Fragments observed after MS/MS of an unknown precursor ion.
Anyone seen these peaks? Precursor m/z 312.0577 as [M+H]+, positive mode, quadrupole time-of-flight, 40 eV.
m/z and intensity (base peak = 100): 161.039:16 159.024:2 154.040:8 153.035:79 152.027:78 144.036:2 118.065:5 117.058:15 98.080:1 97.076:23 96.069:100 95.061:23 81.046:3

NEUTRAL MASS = 311.0495
PRECURSOR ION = C13H15ClN3O2S+
FRAGMENTS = 152.027 C6H6N3S+, 117.058 C8H7N+, 97.076 C5H9N2+, 96.069 C5H8N2+, 95.061 C5H7N2+
FORMULA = C13H14ClN3O2S
RDBE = 8
GROUPS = aniline nitrogen; sulfonamide; benzene ring; pyrazole; aryl chloride
SMILES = Cc1n[nH]c(C)c1S(=O)(=O)N1CCc2c(Cl)cccc21
